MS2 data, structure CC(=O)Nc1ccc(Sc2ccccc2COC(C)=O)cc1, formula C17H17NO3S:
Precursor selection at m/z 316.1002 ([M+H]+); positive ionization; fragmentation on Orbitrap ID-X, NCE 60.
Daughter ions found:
high | 212.0529
mid | 43.0177 180.0807 181.0885 197.0420 199.0450 214.0687
low | 80.0491 106.0648 121.0103 213.0369
